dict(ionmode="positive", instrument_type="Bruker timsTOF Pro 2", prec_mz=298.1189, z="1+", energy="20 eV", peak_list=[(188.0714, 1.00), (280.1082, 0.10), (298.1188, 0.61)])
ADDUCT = [M+H]+
CANDIDATE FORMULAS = C16H15N3O3 (+0.9 ppm), C14H17F2N3S (+1.7 ppm), C9H21ClN5O2P (-1.7 ppm), C11H18F3N3OS (-2.2 ppm), C16H15F4N (-8.2 ppm); 33 CHNOPSFCl formulas within 10 ppm
FORMULA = C16H15N3O3
FRAGMENTS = 280.1082 C16H14N3O2+, 188.0714 C11H10NO2+
GROUPS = amide; lactam; benzene ring; pyridine
SMILES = O=C(Nc1ncccc1O)c1ccc(N2CCCC2=O)cc1
